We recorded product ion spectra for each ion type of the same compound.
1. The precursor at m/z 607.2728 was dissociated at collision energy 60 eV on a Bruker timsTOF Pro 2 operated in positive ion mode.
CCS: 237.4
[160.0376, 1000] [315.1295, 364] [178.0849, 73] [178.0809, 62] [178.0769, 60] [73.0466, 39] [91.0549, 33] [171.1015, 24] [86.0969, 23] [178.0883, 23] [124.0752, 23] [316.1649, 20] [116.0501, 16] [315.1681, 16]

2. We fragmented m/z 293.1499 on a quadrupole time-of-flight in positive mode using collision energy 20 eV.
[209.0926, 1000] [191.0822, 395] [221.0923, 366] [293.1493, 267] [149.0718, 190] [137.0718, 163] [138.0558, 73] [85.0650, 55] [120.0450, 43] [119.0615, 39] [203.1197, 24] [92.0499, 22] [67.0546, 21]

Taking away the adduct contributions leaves 292.1418 from 607.2728 as [2M+Na]+; 292.1426 from 293.1499 as [M+H]+.
Formula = C15H20N2O4
Fragments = from the [M+H]+ precursor, 221.0923 C11H13N2O3+; 209.0926 C10H13N2O3+; 191.0822 C10H11N2O2+; 149.0718 C8H9N2O+; 137.0718 C7H9N2O+
Smiles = C(=O)(c1cccc(C)n1)N(CCC(=O)O)C1CCOCC1
